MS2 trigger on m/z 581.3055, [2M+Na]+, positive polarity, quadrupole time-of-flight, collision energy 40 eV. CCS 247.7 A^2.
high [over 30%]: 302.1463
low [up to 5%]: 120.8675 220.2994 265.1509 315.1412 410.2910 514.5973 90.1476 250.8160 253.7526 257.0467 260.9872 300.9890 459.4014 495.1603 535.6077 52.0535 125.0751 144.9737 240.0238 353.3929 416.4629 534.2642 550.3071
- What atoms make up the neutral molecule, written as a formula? C14H21N3O3
